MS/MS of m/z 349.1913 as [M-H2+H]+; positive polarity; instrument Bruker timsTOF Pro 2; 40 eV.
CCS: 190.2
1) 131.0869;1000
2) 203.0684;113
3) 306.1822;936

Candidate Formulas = C22H26N2O2 (+0.7 ppm), C19H30ClF3 (+2.5 ppm), C12H27FN8OS (-4.5 ppm), C14H31ClN6S (-6.5 ppm), C18H22N8 (+8.4 ppm); 32 CHNOPSFCl formulas within 10 ppm
Formula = C22H26N2O2
Fragments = 306.1822 C21H24NO+, 131.0869 C10H11+
Smiles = c12c(cccc1N1CCOC1=O)CN(CC(C)Cc1ccccc1)CC2
